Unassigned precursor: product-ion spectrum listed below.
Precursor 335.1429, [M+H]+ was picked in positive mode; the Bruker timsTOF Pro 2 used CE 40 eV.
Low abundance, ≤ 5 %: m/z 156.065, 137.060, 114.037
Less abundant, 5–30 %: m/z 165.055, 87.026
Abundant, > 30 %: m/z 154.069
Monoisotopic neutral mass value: 334.1351
Major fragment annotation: 165.055 C9H9O3+, 154.069 C8H12NS+
The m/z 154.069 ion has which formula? C8H12NS+
Single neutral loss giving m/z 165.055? C8H14N2S
Elemental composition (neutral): C17H22N2O3S
Rings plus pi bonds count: 8
Annotation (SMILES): s1c(C(C)(C)NC(=O)c2ccc(OC)c(OC)c2)nc(C)c1C
